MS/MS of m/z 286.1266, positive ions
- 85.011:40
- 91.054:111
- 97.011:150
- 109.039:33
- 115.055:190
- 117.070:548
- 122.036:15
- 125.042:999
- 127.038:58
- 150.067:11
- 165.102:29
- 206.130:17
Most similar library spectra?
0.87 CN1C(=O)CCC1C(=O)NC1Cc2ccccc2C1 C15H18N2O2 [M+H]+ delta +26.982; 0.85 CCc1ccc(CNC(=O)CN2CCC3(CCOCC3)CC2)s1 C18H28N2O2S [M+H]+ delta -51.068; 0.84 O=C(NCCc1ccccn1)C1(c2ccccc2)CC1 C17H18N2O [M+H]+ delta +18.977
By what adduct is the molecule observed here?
[M+H-H2O]+
What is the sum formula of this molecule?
C17H21NO2S
Product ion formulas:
125.042 C7H9S+; 117.070 C9H9+; 115.055 C9H7+
Structural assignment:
CC(C)(C(=O)NCC(O)Cc1ccccc1)c1cccs1
MS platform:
Bruker timsTOF Pro 2
CE:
40 eV
CCS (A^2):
163.3
